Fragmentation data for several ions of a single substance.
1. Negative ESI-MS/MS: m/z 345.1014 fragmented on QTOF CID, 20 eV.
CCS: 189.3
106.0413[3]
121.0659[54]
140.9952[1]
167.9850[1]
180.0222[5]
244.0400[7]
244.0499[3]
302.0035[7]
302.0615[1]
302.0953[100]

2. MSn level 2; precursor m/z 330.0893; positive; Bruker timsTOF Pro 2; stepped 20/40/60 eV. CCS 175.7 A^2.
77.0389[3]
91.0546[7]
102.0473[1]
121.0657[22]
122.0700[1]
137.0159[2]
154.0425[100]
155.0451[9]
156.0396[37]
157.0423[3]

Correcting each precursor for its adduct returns 346.1087 from 345.1014 as [M-H]-, 346.1086 from 330.0893 as [M+H-NH3]+.
Deduce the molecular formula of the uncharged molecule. C18H19ClN2O3. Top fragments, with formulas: from the [M-H]- precursor, 302.0953 C17H17ClNO2-, 180.0222 C9H7ClNO-, 121.0659 C8H9O-. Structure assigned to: 2-(3-chlorophenyl)-2-[2-(3-methoxyphenyl)acetamido]propanamide. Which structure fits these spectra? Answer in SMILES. COc1cccc(CC(=O)NC(C)(C(N)=O)c2cccc(Cl)c2)c1.
